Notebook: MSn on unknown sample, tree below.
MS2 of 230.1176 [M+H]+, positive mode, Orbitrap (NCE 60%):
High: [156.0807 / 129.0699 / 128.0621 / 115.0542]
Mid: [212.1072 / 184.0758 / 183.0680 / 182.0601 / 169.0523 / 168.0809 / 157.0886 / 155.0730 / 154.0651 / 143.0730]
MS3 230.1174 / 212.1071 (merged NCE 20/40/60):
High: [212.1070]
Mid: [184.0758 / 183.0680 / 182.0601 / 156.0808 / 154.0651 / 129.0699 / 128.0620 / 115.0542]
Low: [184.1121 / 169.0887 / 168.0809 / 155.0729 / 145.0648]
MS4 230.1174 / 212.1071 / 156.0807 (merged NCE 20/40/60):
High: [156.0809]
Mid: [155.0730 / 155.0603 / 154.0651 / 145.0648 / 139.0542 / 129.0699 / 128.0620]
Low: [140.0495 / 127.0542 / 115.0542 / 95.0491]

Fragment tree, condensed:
C14H16NO2+, minus H2O gives C14H14NO+, minus C3H4O gives C11H10N+
{"formula": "C14H15NO2", "smiles": "c1(C(=O)O)c(-c2ccccc2)cn(CC)c1C"}
